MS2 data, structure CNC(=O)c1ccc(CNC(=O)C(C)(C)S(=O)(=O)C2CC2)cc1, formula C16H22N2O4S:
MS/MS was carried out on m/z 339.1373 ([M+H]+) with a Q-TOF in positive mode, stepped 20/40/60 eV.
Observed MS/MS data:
Ion m/z, int %
90.047, 3.1
91.055, 3.2
104.050, 2.4
106.066, 2.6
107.050, 3.2
118.042, 3.2
120.082, 81.6
132.045, 6.8
148.077, 100.0
163.088, 16.1
308.097, 4.5
339.139, 15.8
